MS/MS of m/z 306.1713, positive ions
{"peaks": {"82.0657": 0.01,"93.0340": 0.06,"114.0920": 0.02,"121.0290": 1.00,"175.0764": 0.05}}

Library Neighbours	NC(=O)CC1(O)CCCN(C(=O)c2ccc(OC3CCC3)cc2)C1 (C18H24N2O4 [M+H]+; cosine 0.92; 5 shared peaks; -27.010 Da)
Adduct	[M+H]+
Candidate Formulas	C10H20F5N5 (+0.4 ppm), C17H23NO4 (+4.3 ppm), C12H21F2N5O2 (-7.6 ppm), C12H23F4NO3 (+8.6 ppm); 19 CHNOPSFCl formulas within 10 ppm
Formula	C17H23NO4
Precursor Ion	C17H24NO4+
Fragments	175.0764 C11H11O2+; 121.0290 C7H5O2+; 93.0340 C6H5O+
Groups	amide; alcohol; methoxy; benzene ring; pyrrolidine
Smiles	COC1CC(CO)N(C(=O)c2ccc(OCC3CC3)cc2)C1
Name	[(2S,4S)-1-[4-(cyclopropylmethoxy)benzoyl]-4-methoxypyrrolidin-2-yl]methanol
Instrument	Bruker timsTOF Pro 2
Collision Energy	40 eV
